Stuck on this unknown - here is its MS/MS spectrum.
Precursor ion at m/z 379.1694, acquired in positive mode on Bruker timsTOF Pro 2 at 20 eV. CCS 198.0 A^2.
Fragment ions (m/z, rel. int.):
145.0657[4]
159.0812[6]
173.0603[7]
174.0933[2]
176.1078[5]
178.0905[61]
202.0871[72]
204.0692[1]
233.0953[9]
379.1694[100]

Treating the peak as [M+H]+ leaves a neutral of 379.1694 - 1.0073 = 378.1621 Da.
Note: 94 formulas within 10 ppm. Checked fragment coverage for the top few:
C18H24FN4O2P +0.1 ppm, 100%
C17H20F2N6O2 +1.4 ppm, 100%
C14H21F3N6O3 -1.6 ppm, 100%
C19H26N2O4S +2.1 ppm, 100%
Same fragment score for C19H26N2O4S and C17H20F2N6O2; reported formula C19H26N2O4S (error +2.1 ppm, RDBE 8).
Major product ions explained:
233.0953 C9H17N2O3S+, loss of C10H10O
202.0871 C12H12NO2+, loss of C7H15NO2S
178.0905 C7H16NO2S+, loss of C12H11NO2
176.1078 C11H14NO+, loss of C8H13NO3S
173.0603 C11H9O2+, loss of C8H18N2O2S
159.0812 C11H11O+, loss of C8H16N2O3S
145.0657 C10H9O+, loss of C9H18N2O3S
Matched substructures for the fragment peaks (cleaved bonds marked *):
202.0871 *C(=O)N1CC=C(c2ccc(O)cc2)CC1
178.0905 *NC1CCC(S(C)(=O)=O)CC1
176.1078 *N1CC=C(c2ccc(O)cc2)CC1
159.0812 *CC=C(CC*)c1ccc(O)cc1
Verdict: C1CN(C(=O)NC2CCC(S(C)(=O)=O)CC2)CC=C1c1ccc(O)cc1 (formula C19H26N2O4S).
